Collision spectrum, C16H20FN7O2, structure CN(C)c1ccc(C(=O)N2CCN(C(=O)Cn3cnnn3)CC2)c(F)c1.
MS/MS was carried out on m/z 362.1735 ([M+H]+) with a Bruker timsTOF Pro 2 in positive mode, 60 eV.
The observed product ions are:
# major (> 30 %)
97.0454 [C6H6F+], 123.0483 [C7H6FN+], 166.0667 [C9H9FNO+]
# moderate (5–30 %)
77.0391 [C6H5+], 91.0549, 95.0297 [C6H4F+], 96.0370 [C6H5F+], 109.0454 [C7H6F+], 110.0513, 117.0577, 118.0653 [C8H8N+], 122.0406 [C7H5FN+], 138.0718 [C8H9FN+]
# minor (≤ 5 %)
83.0299, 136.0563 [C8H7FN+], 137.0636 [C8H8FN+]
